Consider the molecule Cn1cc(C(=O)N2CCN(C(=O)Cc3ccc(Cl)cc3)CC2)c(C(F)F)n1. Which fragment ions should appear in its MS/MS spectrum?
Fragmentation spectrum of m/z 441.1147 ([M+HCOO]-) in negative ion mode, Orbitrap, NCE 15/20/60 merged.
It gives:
44.998	100
131.042	3
395.109	7
441.115	3
